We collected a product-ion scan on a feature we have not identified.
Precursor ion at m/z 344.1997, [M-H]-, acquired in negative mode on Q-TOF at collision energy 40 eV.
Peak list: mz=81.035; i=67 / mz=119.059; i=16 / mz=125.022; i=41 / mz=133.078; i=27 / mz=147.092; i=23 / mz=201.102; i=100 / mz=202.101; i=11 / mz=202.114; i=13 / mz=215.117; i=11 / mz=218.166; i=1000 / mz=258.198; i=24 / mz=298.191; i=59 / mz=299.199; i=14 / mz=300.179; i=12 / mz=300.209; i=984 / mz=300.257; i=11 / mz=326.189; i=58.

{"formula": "C19H27N3O3", "smiles": "C(=O)(O)C1(CC(=O)Nc2cccc(N3CCN(C(C)C)CC3)c2)CC1"}
